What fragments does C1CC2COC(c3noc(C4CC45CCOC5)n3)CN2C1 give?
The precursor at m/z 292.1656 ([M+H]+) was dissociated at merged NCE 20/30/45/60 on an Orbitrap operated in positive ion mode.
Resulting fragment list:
Strong (>30%):
292.1655 [C15H22N3O3+], 96.0807 [C6H10N+], 126.0913 [C7H12NO+], 222.1238 [C11H16N3O2+]
Medium (5-30%):
98.0964 [C6H12N+], 168.1133 [C8H14N3O+], 151.0867 [C8H11N2O+], 55.0178 [C3H3O+], 70.0651 [C4H8N+], 55.0542 [C4H7+]
Weak (<5%):
83.0491 [C5H7O+], 69.0698 [C5H9+]
